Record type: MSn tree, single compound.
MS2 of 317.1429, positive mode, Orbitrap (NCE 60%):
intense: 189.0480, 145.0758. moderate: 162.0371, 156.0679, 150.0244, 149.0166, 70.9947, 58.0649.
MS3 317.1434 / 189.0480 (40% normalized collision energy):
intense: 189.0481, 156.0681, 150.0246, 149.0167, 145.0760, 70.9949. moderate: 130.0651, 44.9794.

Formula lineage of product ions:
C16H21N4OS+, minus C6H12N2O gives C10H9N2S+
Precursor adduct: [M+H]+. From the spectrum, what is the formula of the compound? C16H20N4OS. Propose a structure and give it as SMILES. CN1CCC(N(C)Cc2csc(Nc3ccccc3)n2)C1=O.
